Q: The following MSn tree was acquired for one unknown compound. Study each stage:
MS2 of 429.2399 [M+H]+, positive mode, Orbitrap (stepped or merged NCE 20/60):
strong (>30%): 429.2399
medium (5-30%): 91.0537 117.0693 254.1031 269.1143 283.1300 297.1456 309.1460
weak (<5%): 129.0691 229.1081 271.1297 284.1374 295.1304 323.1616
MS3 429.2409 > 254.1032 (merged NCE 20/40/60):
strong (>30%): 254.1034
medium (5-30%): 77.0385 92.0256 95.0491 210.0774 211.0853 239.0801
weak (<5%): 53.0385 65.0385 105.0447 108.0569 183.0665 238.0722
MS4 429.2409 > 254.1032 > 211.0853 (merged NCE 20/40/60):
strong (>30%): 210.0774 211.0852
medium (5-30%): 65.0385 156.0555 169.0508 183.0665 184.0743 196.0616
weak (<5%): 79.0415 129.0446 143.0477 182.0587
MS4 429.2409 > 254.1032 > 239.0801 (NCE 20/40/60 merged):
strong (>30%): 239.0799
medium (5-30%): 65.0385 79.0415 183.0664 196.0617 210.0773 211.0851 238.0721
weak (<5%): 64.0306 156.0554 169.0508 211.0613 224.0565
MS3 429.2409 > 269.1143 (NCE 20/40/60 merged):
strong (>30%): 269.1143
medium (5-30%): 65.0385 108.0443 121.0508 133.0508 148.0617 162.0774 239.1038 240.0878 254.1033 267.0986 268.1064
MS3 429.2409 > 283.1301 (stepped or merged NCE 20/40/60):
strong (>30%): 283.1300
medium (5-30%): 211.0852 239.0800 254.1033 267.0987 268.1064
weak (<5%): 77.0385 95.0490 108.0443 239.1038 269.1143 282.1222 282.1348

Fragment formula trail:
C25H29N6O+ -(C12H17N)-> C13H12N5O+ -(C2H3O)-> C11H9N5+
C25H29N6O+ -(C12H17N)-> C13H12N5O+ -(CH3)-> C12H9N5O+
C25H29N6O+ -(C12H16)-> C13H13N6O+
C25H29N6O+ -(C11H14)-> C14H15N6O+
1. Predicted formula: C25H28N6O
2. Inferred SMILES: n1c(N2CCC(Cc3ccccc3)CC2)nc(Nc2ccc(OC)cc2)c2cnn(C)c12
